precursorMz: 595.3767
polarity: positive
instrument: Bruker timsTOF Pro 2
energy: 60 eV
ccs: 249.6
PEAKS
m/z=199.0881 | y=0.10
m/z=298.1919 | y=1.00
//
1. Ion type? [2M+H]+
2. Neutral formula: C18H23N3O
3. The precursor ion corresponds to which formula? C36H47N6O2+
4. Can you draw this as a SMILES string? Cc1cc(C)n(-c2ccc(C(=O)N3CCCCCC3)cc2)n1
